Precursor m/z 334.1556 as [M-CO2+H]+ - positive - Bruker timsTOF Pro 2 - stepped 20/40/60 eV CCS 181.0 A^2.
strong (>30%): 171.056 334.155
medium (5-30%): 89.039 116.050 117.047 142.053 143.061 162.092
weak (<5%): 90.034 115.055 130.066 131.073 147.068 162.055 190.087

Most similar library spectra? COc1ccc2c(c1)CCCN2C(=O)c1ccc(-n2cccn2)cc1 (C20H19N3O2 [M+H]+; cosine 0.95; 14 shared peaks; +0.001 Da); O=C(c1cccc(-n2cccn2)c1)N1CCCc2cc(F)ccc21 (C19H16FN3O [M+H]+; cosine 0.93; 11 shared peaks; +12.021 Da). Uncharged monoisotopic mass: 377.1387. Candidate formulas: C18H20FN3O5 (-1.4 ppm), C17H26F2NO2PS (-2.2 ppm), C13H24Cl2F3N5 (+5.5 ppm), C21H22ClF2NO (+6.2 ppm); 108 CHNOPSFCl formulas within 10 ppm. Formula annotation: C18H20FN3O5. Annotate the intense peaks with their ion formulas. 171.056 C10H7N2O+; 143.061 C9H7N2+; 142.053 C9H6N2+; 89.039 C7H5+. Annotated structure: Cc1ccc(-c2noc(CCC(=O)N3CCOC(CC(=O)O)C3)n2)cc1F. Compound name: 2-(4-{3-[3-(3-fluoro-4-methylphenyl)-1,2,4-oxadiazol-5-yl]propanoyl}morpholin-2-yl)acetic acid.
